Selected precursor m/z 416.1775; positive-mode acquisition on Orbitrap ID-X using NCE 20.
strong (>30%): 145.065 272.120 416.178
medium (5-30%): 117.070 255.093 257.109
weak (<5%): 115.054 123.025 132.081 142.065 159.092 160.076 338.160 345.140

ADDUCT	[M+H]+
NEUTRAL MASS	415.1696
PRECURSOR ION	C25H23FN3O2+
FORMULA	C25H22FN3O2
RDBE	16
GROUPS	amide; benzene ring; aryl fluoride
SMILES	Fc1ccccc1C(=O)Nc1cccc(C(C)=NNC(=O)C2CC2c2ccccc2)c1
